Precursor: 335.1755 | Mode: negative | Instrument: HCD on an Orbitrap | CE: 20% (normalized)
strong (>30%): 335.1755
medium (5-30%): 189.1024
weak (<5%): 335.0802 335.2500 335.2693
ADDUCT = [M-H]-
CANDIDATE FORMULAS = C21H24N2O2 (-3.0 ppm), C15H29ClN2O4 (+3.5 ppm), C19H23F3N2 (+4.3 ppm); 14 CHNOPSFCl formulas within 5 ppm
FORMULA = C21H24N2O2
NAME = N-(1-ethyl-2-oxo-1,2,3,4-tetrahydroquinolin-6-yl)-4-phenylbutanamide
SMILES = CCN1C(=O)CCc2cc(NC(=O)CCCc3ccccc3)ccc21
